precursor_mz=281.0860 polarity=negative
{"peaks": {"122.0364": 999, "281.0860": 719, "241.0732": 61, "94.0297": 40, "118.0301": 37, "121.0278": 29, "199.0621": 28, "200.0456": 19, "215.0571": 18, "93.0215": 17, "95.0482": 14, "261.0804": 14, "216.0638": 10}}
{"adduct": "[M-H]-", "neutral_mass": "282.0928", "formula": "C12H12F2N4O2", "fragments": "241.0732 C12H9N4O2-, 122.0364 C5H4N3O-, 94.0297 C5H4NO-", "smiles": "Cc1cnc(NC(=O)c2ccc(OCC(F)F)nc2)[nH]1", "instrument": "Bruker timsTOF Pro 2", "collision_energy": "20/40/60 eV combined", "ccs": "165.6"}
